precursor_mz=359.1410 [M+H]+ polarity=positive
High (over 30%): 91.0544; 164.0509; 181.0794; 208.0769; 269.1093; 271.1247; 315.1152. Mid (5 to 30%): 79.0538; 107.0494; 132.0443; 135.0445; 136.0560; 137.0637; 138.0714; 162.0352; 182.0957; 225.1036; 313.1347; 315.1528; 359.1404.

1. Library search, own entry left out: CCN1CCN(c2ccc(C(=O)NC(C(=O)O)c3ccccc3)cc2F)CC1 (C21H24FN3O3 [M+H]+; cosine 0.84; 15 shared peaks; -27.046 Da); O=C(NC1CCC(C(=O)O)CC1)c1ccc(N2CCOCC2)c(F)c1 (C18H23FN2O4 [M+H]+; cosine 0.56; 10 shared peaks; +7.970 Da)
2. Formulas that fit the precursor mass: C19H25ClF2S (+1.0 ppm), C10H21F2N6O4P (+2.0 ppm), C19H19FN2O4 (+2.3 ppm), C18H22F3O2P (+7.7 ppm); 92 CHNOPSFCl formulas within 10 ppm
3. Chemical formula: C19H19FN2O4
4. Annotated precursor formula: C19H20FN2O4+
5. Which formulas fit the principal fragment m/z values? 271.1247 C16H16FN2O+, 269.1093 C16H14FN2O+, 181.0794 C9H10FN2O+, 164.0509 C9H7FNO+, 91.0544 C7H7+
6. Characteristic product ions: 91.0544 = benzyl/tropylium
7. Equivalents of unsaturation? 11
8. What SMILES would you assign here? O=C(NC(C(=O)O)c1ccccc1)c1ccc(N2CCOCC2)c(F)c1
9. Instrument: Bruker timsTOF Pro 2
10. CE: 40 eV
11. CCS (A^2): 195.3
